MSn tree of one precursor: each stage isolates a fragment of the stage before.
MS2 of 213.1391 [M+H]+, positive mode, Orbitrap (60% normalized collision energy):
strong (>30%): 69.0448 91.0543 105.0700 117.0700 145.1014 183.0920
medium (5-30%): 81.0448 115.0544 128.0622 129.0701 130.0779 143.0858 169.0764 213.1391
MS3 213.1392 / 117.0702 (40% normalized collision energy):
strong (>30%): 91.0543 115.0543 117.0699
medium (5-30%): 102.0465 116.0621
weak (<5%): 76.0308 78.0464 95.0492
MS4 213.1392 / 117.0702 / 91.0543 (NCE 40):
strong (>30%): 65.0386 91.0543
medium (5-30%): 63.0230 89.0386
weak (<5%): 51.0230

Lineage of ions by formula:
C14H17N2+, minus C5H8N2 gives C9H9+, minus C2H2 gives C7H7+
Question: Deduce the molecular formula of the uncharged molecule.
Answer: C14H16N2
Question: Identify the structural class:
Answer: Benzenoids / Indanes
Question: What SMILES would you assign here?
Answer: CCC1(c2cnc[nH]2)Cc2ccccc2C1
Question: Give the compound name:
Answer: Atipamezole
